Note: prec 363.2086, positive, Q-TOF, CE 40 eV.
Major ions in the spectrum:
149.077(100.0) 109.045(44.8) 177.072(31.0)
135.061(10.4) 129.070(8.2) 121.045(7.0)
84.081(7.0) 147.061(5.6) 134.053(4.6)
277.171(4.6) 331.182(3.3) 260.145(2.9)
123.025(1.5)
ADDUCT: [M+H]+
FORMULA: C20H27FN2O3
GROUPS: amide, methoxy, benzene ring, piperidine, aryl fluoride
SMILES: c1cc(CC2(C(=O)NC3CCN(C(=O)CCOC)CC3)CC2)ccc1F
